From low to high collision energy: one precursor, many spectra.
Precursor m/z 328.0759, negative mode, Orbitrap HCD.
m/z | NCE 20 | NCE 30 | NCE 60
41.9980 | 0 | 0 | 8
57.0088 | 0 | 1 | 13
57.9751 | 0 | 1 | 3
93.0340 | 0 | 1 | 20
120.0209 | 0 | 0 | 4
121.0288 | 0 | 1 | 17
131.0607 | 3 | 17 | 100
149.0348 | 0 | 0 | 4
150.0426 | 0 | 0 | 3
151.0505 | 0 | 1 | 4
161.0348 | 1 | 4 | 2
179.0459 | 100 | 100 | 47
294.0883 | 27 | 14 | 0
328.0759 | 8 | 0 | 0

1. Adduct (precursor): [M-H]-
2. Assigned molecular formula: C16H15N3O3S
3. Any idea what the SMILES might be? Cc1cccc(NC(=S)NNC(=O)c2ccc3c(c2)OCO3)c1
4. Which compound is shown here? 2-(1,3-benzodioxol-5-ylcarbonyl)-N-(3-methylphenyl)hydrazinecarbothioamide
